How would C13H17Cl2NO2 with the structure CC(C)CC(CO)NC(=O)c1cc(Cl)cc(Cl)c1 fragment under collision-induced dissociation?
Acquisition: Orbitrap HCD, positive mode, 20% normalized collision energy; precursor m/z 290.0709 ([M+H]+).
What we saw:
LARGE, 30-100%: 55.054 [C4H7+]	83.085 [C6H11+]	172.956 [C7H3Cl2O+]	189.982 [C7H6Cl2NO+]	272.061 [C13H16Cl2NO+]	290.071 [C13H18Cl2NO2+]
MEDIUM, 5-30%: 100.112 [C6H14N+]
